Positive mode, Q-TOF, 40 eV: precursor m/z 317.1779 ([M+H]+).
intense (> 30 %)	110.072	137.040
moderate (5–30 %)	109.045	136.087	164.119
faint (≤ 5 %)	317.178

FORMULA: C17H21FN4O
SMILES: Cc1ccc(C(=O)NC2CCN(c3nccn3C)CC2)cc1F
